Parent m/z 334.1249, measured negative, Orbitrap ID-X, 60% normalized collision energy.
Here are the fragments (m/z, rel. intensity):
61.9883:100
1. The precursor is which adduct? [M+Cl]-
2. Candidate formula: C15H25NO3S
3. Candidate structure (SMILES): CCC(NC(=O)CC1C=CS(=O)(=O)C1)C1CCCCC1
